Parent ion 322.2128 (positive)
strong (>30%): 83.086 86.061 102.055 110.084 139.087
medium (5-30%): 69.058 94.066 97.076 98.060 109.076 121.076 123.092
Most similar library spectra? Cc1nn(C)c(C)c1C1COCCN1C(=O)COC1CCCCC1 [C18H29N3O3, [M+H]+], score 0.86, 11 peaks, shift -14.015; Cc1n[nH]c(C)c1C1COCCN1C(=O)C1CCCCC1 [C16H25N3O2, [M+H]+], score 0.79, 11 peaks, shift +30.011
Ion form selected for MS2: [M+H]+
Uncharged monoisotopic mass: 321.2052
Neutral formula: C17H27N3O3
Canonical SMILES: Cc1n[nH]c(C)c1C1COCCN1C(=O)COC1CCCCC1
Substance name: 2-(cyclohexyloxy)-1-[3-(3,5-dimethyl-1H-pyrazol-4-yl)morpholin-4-yl]ethan-1-one
Instrument: Bruker timsTOF Pro 2
Energy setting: 60 eV
CCS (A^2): 183.5
